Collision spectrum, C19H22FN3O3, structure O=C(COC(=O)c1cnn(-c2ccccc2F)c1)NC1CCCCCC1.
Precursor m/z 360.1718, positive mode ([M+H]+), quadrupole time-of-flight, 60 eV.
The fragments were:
mz,intensity,formula
95.0293,169,C6H4F+
107.0295,142,
122.0403,417,
134.0404,585,
141.0449,158,C9H5N2+
161.0513,165,C9H6FN2+
162.0355,154,
189.0463,999,C10H6FN2O+
